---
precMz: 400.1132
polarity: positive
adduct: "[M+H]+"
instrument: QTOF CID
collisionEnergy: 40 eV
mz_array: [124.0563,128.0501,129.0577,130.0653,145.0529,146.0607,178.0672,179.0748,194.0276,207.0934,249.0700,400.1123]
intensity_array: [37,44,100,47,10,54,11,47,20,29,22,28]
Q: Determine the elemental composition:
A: C20H18FN3O3S
Q: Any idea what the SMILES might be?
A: CN(C1CCN(c2ccccc2F)C1=O)S(=O)(=O)c1cccc2cnccc12
